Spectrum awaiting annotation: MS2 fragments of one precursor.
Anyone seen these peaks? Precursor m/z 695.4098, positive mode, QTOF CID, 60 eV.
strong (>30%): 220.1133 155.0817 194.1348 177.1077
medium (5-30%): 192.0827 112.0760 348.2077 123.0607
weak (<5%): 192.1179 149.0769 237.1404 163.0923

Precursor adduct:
[2M+H]+
Neutral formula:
C19H26FN3O2
Which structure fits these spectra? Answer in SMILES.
Cc1cc(F)ccc1C1CCN(C(=O)NCC2(C)CCC(=O)N2)CC1
Q: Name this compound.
4-(4-fluoro-2-methylphenyl)-N-[(2-methyl-5-oxopyrrolidin-2-yl)methyl]piperidine-1-carboxamide
